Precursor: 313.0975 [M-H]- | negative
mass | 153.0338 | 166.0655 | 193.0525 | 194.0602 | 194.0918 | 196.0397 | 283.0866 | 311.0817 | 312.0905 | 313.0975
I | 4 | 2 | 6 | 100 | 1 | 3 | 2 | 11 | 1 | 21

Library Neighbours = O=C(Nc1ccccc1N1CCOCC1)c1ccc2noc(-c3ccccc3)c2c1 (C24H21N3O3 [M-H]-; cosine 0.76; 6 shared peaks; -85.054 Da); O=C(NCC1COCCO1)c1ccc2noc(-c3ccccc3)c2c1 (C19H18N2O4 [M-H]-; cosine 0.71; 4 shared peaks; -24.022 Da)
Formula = C20H14N2O2
Precursor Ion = C20H13N2O2-
Fragments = 194.0602 C13H8NO-, 193.0525 C13H7NO-
Groups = amide; benzene ring
Smiles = O=C(Nc1ccccc1)c1ccc2noc(-c3ccccc3)c2c1
Instrument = Orbitrap ID-X
Collision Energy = 30% (normalized)
